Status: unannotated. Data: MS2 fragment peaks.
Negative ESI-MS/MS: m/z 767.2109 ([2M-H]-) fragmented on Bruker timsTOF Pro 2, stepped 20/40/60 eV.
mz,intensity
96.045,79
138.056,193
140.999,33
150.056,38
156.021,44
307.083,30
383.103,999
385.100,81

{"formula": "C17H21ClN2O6", "groups": "carboxylic acid, amide, lactam, methoxy, benzene ring, aryl chloride", "smiles": "COCC(C)(NC(=O)C1CC(=O)N(c2cc(Cl)ccc2OC)C1)C(=O)O"}
